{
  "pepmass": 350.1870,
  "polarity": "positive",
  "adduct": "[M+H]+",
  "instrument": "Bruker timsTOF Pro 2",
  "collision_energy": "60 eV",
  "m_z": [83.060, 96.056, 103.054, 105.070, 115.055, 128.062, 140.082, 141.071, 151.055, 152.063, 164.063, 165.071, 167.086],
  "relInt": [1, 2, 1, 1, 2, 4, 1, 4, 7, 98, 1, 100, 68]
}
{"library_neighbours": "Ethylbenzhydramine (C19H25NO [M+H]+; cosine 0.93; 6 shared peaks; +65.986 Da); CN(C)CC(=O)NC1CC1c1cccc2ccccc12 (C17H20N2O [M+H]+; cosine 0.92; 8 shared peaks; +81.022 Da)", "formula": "C21H23N3O2", "fragments": "167.086 C13H11+, 165.071 C13H9+", "name": "N-[1-(2-methoxyethyl)-1H-pyrazol-4-yl]-3,3-diphenylpropanamide", "smiles": "COCCn1cc(NC(=O)CC(c2ccccc2)c2ccccc2)cn1"}
